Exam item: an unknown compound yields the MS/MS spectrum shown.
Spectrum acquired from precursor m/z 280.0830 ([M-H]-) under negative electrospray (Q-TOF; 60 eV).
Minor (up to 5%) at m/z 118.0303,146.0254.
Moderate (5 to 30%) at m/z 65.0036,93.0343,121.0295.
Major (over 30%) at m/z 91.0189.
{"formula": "C13H15NO6", "smiles": "COCCC(NC(=O)c1ccc2c(c1)OCO2)C(=O)O"}
